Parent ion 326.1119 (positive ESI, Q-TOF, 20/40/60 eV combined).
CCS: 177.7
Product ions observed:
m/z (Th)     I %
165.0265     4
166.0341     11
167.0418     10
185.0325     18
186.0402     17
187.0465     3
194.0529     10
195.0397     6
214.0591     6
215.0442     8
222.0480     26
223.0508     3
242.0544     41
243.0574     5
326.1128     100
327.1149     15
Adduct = [M+H]+
Neutral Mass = 325.1038
Precursor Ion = C15H15F3N3O2+
Fragments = 242.0544 C10H7F3N3O+; 215.0442 C9H6F3N2O+; 214.0591 C9H7F3N3+; 194.0529 C9H6F2N3+; 186.0402 C8H5F3N2+; 185.0325 C8H4F3N2+; 167.0418 C8H5F2N2+; 166.0341 C8H4F2N2+
Formula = C15H14F3N3O2
Rdbe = 9
Groups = amide, pyridine, imidazole, trifluoromethyl
Name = 2-[2-(trifluoromethyl)imidazo[1,2-a]pyridine-6-carbonyl]-5-oxa-2-azaspiro[3.4]octane
Smiles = O=C(c1ccc2nc(C(F)(F)F)cn2c1)N1CC2(CCCO2)C1
